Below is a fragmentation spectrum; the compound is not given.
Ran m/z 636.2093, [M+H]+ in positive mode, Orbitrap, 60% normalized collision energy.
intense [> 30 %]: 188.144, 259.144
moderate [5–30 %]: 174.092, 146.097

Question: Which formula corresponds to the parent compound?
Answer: C29H32F3N5O6S
Question: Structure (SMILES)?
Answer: Cc1cc(N2C(=O)NC(=O)C2(C)C)cc(C)c1CCS(=O)(=O)N1CCC2(CC1)N=C(c1ccc(OC(F)(F)F)cc1)NC2=O
